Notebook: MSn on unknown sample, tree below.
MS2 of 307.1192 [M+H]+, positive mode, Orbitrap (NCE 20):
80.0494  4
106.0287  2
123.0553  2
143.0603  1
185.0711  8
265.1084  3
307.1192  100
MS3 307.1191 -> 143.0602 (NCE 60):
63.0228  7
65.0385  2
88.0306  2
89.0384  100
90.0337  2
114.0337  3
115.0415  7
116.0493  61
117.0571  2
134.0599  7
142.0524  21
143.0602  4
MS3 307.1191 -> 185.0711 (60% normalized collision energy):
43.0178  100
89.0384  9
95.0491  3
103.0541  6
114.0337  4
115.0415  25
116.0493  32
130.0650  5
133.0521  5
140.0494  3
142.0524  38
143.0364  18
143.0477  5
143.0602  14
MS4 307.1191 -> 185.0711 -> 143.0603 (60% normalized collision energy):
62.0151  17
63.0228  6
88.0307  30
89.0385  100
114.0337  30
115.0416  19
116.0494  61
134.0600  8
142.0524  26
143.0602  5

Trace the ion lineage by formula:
C17H15N4O2+ -(C8H8N2O2)-> C9H7N2+
C17H15N4O2+ -(C6H6N2O)-> C11H9N2O+ -(C2H2O)-> C9H7N2+
formula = C17H14N4O2
smiles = CC(=O)c1ccc2[nH]cc(C=NNC(=O)c3ccncc3)c2c1
